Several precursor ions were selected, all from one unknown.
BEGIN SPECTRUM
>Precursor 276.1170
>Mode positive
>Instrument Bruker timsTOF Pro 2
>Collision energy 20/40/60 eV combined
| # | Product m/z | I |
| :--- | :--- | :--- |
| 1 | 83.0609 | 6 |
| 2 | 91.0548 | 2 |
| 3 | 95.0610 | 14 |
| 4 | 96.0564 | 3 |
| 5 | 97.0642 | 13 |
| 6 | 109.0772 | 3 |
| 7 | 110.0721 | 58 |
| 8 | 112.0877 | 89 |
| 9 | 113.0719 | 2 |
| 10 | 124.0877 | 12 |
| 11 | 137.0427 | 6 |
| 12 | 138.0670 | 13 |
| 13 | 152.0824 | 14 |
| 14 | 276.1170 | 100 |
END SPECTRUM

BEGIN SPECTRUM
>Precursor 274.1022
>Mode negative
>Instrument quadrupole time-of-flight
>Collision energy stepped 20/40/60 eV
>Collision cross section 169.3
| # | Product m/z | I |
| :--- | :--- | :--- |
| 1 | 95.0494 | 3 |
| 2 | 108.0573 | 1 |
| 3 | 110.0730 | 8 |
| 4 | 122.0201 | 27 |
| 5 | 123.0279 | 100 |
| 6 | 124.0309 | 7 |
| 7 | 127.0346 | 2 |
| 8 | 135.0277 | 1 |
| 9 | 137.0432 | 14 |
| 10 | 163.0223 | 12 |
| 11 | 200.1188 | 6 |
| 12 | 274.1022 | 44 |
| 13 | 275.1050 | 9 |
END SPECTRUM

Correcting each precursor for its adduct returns 275.1097 from 276.1170 as [M+H]+, 275.1095 from 274.1022 as [M-H]-.
Q: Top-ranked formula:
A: C14H17N3OS
Q: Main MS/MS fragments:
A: from the [M+H]+ precursor, 152.0824 C7H10N3O+; 138.0670 C6H8N3O+; 112.0877 C5H10N3+; 110.0721 C5H8N3+; 95.0610 C5H7N2+
Q: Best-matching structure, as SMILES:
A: Cc1cc(NC(=O)CSc2ccccc2C)n(C)n1
